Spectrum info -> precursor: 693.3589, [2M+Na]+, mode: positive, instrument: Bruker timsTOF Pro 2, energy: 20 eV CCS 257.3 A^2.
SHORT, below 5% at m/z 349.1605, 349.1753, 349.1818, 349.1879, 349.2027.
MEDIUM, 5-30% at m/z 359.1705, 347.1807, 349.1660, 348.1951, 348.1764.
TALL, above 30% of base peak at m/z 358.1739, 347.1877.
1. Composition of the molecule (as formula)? C17H25N3O4
